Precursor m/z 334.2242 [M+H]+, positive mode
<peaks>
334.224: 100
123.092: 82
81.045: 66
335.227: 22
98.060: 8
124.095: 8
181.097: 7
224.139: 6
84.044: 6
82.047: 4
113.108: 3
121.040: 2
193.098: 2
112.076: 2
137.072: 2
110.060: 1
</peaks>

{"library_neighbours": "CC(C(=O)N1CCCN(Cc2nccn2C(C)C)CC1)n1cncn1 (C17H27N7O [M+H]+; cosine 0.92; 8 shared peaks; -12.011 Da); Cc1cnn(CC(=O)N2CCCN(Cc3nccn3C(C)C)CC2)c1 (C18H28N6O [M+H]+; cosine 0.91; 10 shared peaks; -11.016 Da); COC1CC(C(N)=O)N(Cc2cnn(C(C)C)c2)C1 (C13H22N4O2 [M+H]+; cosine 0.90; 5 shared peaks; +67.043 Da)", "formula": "C17H27N5O2", "smiles": "C1(C(=O)N2CCCN(Cc3nccn3C(C)C)CC2)CCC(=O)N1", "instrument": "Bruker timsTOF Pro 2", "collision_energy": "20/40/60 eV combined", "ccs": "174.7"}
